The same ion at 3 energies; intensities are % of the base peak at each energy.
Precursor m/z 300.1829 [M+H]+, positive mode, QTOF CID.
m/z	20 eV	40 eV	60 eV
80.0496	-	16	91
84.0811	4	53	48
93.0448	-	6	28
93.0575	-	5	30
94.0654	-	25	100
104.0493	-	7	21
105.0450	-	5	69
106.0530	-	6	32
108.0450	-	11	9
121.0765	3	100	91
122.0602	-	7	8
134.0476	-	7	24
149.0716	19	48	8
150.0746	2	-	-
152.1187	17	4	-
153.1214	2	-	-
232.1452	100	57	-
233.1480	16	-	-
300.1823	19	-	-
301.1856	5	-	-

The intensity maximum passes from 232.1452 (C13H18N3O+) at low energy to 94.0654 (C6H8N+) at high energy.
Q: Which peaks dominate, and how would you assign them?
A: 232.1452 C13H18N3O+, 152.1187 C8H14N3+, 149.0716 C8H9N2O+, 121.0765 C7H9N2+, 108.0450 C6H6NO+, 106.0530 C6H6N2+, 105.0450 C6H5N2+, 104.0493 C7H6N+
Q: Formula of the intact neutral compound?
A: C16H21N5O
Q: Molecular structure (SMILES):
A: Cn1cc(C2CC2C(=O)N2CCCC2Cn2cccn2)cn1
